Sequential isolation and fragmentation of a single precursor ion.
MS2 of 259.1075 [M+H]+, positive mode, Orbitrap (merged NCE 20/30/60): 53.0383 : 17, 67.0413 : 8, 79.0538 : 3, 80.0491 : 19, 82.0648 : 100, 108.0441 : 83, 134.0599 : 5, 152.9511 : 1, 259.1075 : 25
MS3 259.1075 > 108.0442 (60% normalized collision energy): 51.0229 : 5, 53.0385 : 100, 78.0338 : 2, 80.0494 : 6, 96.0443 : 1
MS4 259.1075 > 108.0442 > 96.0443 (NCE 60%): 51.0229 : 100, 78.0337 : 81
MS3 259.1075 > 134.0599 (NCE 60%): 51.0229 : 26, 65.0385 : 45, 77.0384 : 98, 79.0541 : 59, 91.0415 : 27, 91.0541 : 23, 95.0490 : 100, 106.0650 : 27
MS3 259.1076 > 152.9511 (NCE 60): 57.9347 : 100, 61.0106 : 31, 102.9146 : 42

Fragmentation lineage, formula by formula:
C14H15N2O3+ -(C8H9NO2)-> C6H6NO+ -(C)-> C5H6NO+
C14H15N2O3+ -(C6H7NO2)-> C8H8NO+
FORMULA	C14H14N2O3
SMILES	Cc1cc(NC(=O)c2cccn2C)ccc1C(=O)O
